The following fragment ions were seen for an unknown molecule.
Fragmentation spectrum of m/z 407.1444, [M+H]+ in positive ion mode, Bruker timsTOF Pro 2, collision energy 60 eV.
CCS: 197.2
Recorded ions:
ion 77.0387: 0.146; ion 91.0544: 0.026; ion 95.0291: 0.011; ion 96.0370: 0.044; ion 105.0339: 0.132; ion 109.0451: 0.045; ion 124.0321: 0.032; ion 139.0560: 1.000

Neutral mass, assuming [M+H]+: 407.1444 - 1.0073 = 406.1371 Da.
Of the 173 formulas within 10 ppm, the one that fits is C20H23FN2O4S (+2.1 ppm, RDBE 10).
Observed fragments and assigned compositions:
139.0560 C8H8FO+, loss of C12H16N2O3S
124.0321 C7H5FO+, loss of C13H19N2O3S
109.0451 C7H6F+, loss of C13H18N2O4S; fluorobenzyl
105.0339 C7H5O+, loss of C13H19FN2O3S; benzoyl
96.0370 C6H5F+, loss of C14H19N2O4S
77.0387 C6H5+, loss of C14H19FN2O4S; phenyl
Suggested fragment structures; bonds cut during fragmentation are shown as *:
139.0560 *Cc1ccc(OC)c(F)c1
124.0321 *c1ccc(OC)c(F)c1
109.0451 *Cc1ccc(*)c(F)c1
96.0370 *c1ccc(*)c(F)c1
Confirmed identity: N-[(3-fluoro-4-methoxyphenyl)methyl]-N-methyl-3-(pyrrolidine-1-sulfonyl)benzamide, C20H23FN2O4S, N(C)(Cc1ccc(OC)c(F)c1)C(=O)c1cccc(S(=O)(=O)N2CCCC2)c1
